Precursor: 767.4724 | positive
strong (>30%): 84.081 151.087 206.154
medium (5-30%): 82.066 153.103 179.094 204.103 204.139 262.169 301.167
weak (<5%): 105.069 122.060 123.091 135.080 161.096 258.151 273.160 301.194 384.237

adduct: [2M+H]+
formula: C21H29N5O2
diagnostic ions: 84.081 = tetrahydropyridinium (piperidine type)
rdbe: 10
smiles: Cc1cccc(C)c1OC1CCN(C(=O)c2cn(C3CCNCC3)nn2)CC1
name: 4-(2,6-dimethylphenoxy)-1-[1-(piperidin-4-yl)-1H-1,2,3-triazole-4-carbonyl]piperidine
instrument: Bruker timsTOF Pro 2
collision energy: 60 eV
ccs: 295.0
